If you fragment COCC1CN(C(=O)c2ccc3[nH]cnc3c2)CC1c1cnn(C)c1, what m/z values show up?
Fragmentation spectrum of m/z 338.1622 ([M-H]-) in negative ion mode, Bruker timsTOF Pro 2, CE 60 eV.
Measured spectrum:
faint (0-5%): 145.0397 [C8H5N2O-] / 170.0358 [C9H4N3O-] / 198.0672 [C11H8N3O-]. moderate (5-30%): 115.0296 [C7H3N2-] / 142.0408 [C8H4N3-] / 172.0517 [C9H6N3O-] / 292.1203 [C16H14N5O-]. intense (30-100%): 116.0381 [C7H4N2-].
CCS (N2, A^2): 187.1
